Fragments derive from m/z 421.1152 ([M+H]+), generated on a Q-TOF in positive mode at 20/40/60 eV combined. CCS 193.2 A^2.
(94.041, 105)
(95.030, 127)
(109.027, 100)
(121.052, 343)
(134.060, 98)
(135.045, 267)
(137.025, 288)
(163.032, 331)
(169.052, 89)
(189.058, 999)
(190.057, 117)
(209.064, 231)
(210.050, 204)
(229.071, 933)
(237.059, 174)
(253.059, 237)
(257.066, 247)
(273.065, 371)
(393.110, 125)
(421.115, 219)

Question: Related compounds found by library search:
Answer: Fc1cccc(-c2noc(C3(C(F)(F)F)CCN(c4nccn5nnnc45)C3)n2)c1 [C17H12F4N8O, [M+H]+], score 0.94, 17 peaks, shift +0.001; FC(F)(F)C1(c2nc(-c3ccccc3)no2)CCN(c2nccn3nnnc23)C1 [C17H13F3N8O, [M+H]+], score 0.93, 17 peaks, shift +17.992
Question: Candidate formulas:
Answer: C19H16ClF3N6 (+0.5 ppm), C17H12F4N8O (+2.2 ppm), C16H22FN2O8P (-4.4 ppm); 242 CHNOPSFCl formulas within 10 ppm
Question: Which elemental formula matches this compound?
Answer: C17H12F4N8O
Question: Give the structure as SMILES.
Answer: Fc1ccc(-c2noc(C3(C(F)(F)F)CCN(c4nccn5nnnc45)C3)n2)cc1
